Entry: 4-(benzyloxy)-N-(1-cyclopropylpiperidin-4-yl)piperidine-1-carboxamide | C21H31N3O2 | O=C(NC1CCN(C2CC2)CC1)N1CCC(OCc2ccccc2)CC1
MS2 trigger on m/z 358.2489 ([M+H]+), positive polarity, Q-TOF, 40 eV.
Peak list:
82.066 3 C5H8N+
84.082 6 C5H10N+
91.055 45 C7H7+
96.081 4 C6H10N+
122.097 7 C8H12N+
124.113 45 C8H14N+
167.119 100 C9H15N2O+
174.129 5 C12H16N+
192.139 4 C12H18NO+
